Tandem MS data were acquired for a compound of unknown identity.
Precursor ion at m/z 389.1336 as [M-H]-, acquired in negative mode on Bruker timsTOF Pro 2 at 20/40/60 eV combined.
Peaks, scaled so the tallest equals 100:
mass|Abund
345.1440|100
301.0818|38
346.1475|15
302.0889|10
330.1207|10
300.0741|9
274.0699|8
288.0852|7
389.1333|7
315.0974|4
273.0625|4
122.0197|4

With [M-H]- as the ion type, we get M = 389.1336 + 1.0073 = 390.1409.
137 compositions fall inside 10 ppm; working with C23H22N2O2S (+1.7 ppm; RDBE 14).
What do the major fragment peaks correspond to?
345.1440 C22H21N2S-, loss of carbon dioxide (CO2)
330.1207 C21H18N2S-, loss of C2H3O2
315.0974 C20H15N2S-, loss of C3H6O2
301.0818 C19H13N2S-, loss of C4H8O2
300.0741 C19H12N2S-, loss of C4H9O2
288.0852 C19H14NS-, loss of C4H7NO2
274.0699 C18H12NS-, loss of C5H9NO2
273.0625 C18H11NS-, loss of C5H10NO2
122.0197 C7H6S-, loss of C16H15N2O2
Explained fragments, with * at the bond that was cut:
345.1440 *c1c2c(nc3ccccc13)C(=Cc1ccc(SC)cc1)CN(CC)C2
315.0974 *c1c2c(nc3ccccc13)C(=Cc1ccc(SC)cc1)CN(*)C2
122.0197 *c1ccc(SC)cc1
Result: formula C23H22N2O2S, SMILES CCN1CC(=Cc2ccc(SC)cc2)c2nc3ccccc3c(C(=O)O)c2C1
